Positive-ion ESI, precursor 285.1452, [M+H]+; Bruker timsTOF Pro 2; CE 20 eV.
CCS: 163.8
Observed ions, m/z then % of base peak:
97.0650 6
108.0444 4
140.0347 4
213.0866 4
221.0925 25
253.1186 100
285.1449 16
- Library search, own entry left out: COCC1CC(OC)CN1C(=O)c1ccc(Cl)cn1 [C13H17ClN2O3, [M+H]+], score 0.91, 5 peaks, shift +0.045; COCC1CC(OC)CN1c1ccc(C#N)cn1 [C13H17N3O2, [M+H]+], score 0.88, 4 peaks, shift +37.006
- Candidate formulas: C14H24N2S2 (-0.6 ppm), C13H26ClFOS (+0.8 ppm), C13H20N2O5 (+2.5 ppm), C16H19F3O (-3.1 ppm); 23 CHNOPSFCl formulas within 10 ppm
- What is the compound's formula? C13H20N2O5
- Annotate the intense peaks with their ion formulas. 253.1186 C12H17N2O4+; 221.0925 C11H13N2O3+; 213.0866 C9H13N2O4+; 140.0347 C6H6NO3+; 97.0650 C6H9O+
- Groups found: amide; methoxy; pyrrolidine
- Resolved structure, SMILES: c1c(C(=O)N2CC(OC)CC2COC)noc1COC
